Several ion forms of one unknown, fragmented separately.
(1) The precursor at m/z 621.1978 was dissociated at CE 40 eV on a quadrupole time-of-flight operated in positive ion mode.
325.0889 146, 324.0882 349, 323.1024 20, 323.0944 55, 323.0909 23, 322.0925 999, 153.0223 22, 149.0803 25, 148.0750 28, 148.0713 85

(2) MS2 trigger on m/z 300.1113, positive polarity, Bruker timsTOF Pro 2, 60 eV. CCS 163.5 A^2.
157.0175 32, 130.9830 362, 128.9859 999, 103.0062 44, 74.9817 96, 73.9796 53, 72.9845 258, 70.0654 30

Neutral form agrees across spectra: 299.1043 from 621.1978 as [2M+Na]+; 299.1040 from 300.1113 as [M+H]+.
Best-fit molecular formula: C13H18ClN3O3. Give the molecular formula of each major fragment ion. from the [2M+Na]+ precursor, 322.0925 C13H18ClN3NaO3+. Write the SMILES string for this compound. CCn1ncc(Cl)c1C(=O)N(CC(C)C(=O)O)C1CC1.
